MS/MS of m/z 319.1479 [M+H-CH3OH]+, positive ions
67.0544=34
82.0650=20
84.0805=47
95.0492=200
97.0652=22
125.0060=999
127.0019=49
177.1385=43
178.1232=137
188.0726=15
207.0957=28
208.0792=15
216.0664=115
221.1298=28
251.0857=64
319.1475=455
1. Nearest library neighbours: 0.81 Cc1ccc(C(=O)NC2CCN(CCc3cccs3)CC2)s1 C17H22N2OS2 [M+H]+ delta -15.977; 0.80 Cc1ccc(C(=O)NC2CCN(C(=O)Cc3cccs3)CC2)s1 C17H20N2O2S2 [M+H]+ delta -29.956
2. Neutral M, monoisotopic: 350.1664
3. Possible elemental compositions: C8H22ClF3N10 (-0.3 ppm), C18H26N2O3S (+1.2 ppm), C15H28Cl2N4O (+8.1 ppm); 53 CHNOPSFCl formulas within 10 ppm
4. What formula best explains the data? C18H26N2O3S
5. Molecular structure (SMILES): COC(C)(C(=O)N1CCC(NC(=O)c2ccc(C)s2)CC1)C1CC1
6. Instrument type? Bruker timsTOF Pro 2
7. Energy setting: 20 eV
8. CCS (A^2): 177.9
